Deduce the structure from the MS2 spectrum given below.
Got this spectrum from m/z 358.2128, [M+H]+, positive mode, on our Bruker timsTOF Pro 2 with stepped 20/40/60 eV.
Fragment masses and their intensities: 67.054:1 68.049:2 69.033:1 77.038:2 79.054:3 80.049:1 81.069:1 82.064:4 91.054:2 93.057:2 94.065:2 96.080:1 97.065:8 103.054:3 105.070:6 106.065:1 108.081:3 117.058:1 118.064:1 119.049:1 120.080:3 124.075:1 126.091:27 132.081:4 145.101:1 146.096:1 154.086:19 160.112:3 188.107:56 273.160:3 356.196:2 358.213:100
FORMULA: C20H27N3O3
SMILES: C1CCC(=O)N1Cc1ccc(CNC(=O)C23CCOCC2CNC3)cc1
